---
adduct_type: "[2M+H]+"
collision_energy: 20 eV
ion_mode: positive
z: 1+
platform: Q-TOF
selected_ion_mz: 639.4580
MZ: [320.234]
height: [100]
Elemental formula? C18H29N3O2
What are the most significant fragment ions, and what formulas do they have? 320.234 C18H30N3O2+
